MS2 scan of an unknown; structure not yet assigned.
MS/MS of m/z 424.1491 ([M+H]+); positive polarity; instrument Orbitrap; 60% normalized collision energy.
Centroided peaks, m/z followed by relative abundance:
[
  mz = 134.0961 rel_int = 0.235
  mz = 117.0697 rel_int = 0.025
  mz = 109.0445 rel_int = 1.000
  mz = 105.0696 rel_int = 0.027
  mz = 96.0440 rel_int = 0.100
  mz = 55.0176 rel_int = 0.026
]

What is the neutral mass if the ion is [M+H]+? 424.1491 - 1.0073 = 423.1418 Da.
97 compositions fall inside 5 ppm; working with C23H22FN3O2S (+0.3 ppm; RDBE 14).
Fragment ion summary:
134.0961 C9H12N+, loss of C14H11FN2O2S
109.0445 C7H6F+, loss of C16H17N3O2S; fluorobenzyl
96.0440 C5H6NO+, loss of C18H17FN2OS
Fragment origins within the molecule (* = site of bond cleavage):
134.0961 *N1CCc2ccccc2C1
109.0445 *Cc1ccccc1F
Correct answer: Cc1[nH]c(SCc2ccccc2F)nc(=O)c1CC(=O)N1CCc2ccccc2C1 with formula C23H22FN3O2S
